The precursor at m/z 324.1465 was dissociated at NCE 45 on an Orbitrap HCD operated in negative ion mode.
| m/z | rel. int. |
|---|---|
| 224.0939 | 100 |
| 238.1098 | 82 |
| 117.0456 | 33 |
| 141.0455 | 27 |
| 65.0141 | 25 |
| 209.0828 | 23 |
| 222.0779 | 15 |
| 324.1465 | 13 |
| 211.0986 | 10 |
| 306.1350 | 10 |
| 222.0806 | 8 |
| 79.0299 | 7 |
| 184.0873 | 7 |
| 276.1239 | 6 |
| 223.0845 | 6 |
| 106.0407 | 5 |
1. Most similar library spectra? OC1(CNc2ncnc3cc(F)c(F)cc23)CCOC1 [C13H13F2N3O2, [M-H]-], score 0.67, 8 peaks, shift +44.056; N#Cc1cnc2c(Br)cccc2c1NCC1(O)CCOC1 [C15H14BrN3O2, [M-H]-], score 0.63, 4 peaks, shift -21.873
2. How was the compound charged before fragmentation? [M-H]-
3. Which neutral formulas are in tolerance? C17H19N5O2 (-0.3 ppm), C17H27NOS2 (+1.1 ppm), C11H25Cl2N7 (-3.3 ppm), C14H25F2NO3S (+4.5 ppm); 15 CHNOPSFCl formulas within 5 ppm
4. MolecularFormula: C17H19N5O2
5. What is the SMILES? Cc1nc(NCC2(O)CCOC2)c2cnn(-c3ccccc3)c2n1
